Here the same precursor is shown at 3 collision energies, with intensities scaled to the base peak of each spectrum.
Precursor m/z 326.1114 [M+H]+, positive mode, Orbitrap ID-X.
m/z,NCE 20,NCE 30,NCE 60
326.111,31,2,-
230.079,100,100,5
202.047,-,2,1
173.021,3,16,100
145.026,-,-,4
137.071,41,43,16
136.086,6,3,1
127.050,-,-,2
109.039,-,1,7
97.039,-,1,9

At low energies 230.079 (C11H11F3NO+) dominates the spectrum; 173.021 (C8H4F3O+) does so at high energies.
fragments: 230.079 C11H11F3NO+; 173.021 C8H4F3O+; 137.071 C7H9N2O+
formula: C15H14F3N3O2
smiles: O=C(NCCCn1ncccc1=O)c1ccc(C(F)(F)F)cc1
